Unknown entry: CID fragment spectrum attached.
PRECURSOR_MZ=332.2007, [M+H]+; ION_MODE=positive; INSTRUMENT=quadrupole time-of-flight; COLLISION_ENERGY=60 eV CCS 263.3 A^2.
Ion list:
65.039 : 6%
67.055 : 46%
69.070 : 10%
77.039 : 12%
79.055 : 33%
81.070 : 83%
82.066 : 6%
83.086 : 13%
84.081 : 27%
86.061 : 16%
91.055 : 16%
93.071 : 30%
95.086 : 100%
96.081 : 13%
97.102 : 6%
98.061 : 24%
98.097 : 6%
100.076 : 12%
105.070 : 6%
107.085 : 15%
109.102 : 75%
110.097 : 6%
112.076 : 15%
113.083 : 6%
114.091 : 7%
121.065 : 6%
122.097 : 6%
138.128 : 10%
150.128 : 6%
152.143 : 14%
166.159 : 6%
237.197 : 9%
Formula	C15H29N3O3S
Smiles	CNS(=O)(=O)CCNC(=O)N1CCCC2(CCCCC2)CC1
